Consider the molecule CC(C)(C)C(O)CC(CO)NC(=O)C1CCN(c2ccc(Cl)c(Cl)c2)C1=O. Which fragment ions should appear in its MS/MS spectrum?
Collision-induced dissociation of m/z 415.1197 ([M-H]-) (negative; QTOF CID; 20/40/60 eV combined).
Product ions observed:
[183.973, 134]
[186.112, 844]
[199.999, 116]
[200.004, 135]
[227.999, 749]
[415.118, 999]
CCS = 211.8
